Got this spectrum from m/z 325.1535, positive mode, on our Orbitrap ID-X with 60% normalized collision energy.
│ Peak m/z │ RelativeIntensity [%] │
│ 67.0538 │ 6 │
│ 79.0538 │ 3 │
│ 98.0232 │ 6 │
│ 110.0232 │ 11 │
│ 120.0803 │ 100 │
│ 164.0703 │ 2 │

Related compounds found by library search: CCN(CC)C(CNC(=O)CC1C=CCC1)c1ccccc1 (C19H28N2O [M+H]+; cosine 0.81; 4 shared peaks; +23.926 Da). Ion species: [M+H]+. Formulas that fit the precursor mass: C14H20F4N2O2 (+0.4 ppm), C11H24N4O5S (-1.6 ppm), C7H20F4N8S (-1.7 ppm), C19H20N2O3 (-3.6 ppm); 22 CHNOPSFCl formulas within 5 ppm. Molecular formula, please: C19H20N2O3. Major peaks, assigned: 120.0803 C8H10N+; 110.0232 C5H4NO2+; 98.0232 C4H4NO2+; 79.0538 C6H7+; 67.0538 C5H7+. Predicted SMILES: CC(=O)N(CN1C(=O)C2C3C=CC(C3)C2C1=O)c1ccc(C)cc1.
